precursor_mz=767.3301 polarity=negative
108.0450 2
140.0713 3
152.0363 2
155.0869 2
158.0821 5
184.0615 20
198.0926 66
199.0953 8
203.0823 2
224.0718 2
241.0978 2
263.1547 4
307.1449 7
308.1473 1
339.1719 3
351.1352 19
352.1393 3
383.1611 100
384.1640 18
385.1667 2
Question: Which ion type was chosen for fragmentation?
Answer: [2M-H]-
Question: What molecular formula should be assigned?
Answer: C21H24N2O5
Question: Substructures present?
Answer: carboxylic acid, amide, methoxy, benzene ring, pyridine
Question: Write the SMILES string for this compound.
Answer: COC1(CNC(=O)c2cccn(Cc3cccc(C)c3)c2=O)CC(C(=O)O)C1
Question: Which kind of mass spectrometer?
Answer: Bruker timsTOF Pro 2
Question: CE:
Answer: 60 eV
Question: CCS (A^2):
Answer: 276.7
